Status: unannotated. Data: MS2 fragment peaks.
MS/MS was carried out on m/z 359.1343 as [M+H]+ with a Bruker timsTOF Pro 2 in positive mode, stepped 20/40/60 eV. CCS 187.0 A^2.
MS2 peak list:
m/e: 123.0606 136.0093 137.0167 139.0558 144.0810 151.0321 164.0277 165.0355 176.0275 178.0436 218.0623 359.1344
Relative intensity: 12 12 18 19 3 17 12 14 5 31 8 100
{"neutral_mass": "358.1264", "precursor_ion": "C18H20FN4OS+", "fragments": "178.0436 C8H8N3S+; 139.0558 C8H8FO+; 137.0167 C6H5N2S+", "formula": "C18H19FN4OS", "rdbe": "11", "groups": "alcohol; tertiary amine; aniline nitrogen; benzene ring; piperazine; thiophene; pyrimidine", "smiles": "OCc1ccc(F)c(CN2CCN(c3ncnc4ccsc34)CC2)c1", "name": "{4-fluoro-3-[(4-{thieno[3,2-d]pyrimidin-4-yl}piperazin-1-yl)methyl]phenyl}methanol"}
